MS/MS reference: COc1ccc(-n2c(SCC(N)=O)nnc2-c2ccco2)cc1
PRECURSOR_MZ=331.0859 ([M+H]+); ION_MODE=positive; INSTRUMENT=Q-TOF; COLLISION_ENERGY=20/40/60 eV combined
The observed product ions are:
314.0600; 100 (C15H12N3O3S+) | 331.0870; 67 (C15H15N4O3S+) | 95.0130; 45 | 94.0289; 44 | 121.0402; 22 | 179.0281; 14 | 272.0495; 13 (C13H10N3O2S+) | 149.0352; 12 | 200.0688; 10 | 199.0506; 7 | 316.0569; 6 | 171.0556; 6
CCS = 173.4
